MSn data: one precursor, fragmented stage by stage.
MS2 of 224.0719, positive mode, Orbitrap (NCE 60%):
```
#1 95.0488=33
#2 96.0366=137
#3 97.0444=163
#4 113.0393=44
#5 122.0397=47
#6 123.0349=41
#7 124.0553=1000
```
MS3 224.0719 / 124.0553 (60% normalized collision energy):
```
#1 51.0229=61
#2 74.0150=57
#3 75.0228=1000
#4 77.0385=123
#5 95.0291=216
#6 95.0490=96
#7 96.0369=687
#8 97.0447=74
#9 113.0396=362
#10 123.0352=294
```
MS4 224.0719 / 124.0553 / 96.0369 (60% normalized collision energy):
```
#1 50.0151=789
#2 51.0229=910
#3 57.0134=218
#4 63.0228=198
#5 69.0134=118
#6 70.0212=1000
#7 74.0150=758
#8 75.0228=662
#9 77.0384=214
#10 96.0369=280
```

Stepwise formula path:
C11H11FNO3+, minus C4H4O3 gives C7H7FN+, minus CH2N gives C6H5F+
Adduct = [M+H]+
Formula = C11H10FNO3
Smiles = O=C(O)C1CC(=O)N(c2ccc(F)cc2)C1
